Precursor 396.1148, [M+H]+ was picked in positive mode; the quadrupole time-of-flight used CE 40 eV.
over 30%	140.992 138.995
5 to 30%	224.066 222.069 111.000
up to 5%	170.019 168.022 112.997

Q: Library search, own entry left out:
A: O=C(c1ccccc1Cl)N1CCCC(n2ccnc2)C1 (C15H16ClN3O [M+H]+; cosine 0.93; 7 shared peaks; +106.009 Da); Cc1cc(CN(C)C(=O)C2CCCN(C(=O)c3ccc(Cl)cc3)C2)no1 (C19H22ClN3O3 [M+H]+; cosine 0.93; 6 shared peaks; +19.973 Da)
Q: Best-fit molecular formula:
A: C18H22ClN3O3S
Q: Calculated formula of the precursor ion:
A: C18H23ClN3O3S+
Q: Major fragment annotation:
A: 222.069 C10H12N3OS+, 138.995 C7H4ClO+, 111.000 C6H4Cl+
Q: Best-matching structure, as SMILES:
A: N#CC1CCN(S(=O)(=O)C2CCCN(C(=O)c3cccc(Cl)c3)C2)CC1
